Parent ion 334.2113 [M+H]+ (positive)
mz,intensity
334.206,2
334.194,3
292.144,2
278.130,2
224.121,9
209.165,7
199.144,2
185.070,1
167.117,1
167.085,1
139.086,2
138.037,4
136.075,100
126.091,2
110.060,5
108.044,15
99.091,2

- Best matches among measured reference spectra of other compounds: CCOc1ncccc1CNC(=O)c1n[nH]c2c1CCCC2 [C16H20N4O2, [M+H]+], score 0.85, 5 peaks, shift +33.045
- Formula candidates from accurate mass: C13H27F4N3O2 (+0.3 ppm), C16H29F2N3S (-3.0 ppm), C18H27N3O3 (-3.7 ppm); 9 CHNOPSFCl formulas within 5 ppm
- Elemental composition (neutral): C18H27N3O3
- Peak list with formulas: 209.165 C12H21N2O+, 136.075 C8H10NO+, 110.060 C6H8NO+, 108.044 C6H6NO+
- What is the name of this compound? 2-(1-ACETYLPIPERIDIN-4-YL)-N-[(2-ETHOXYPYRIDIN-3-YL)METHYL]-N-METHYLACETAMIDE
- Best-matching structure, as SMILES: CCOc1ncccc1CN(C)C(=O)CC1CCN(C(C)=O)CC1
- Instrument: Orbitrap ID-X
- Which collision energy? NCE 30
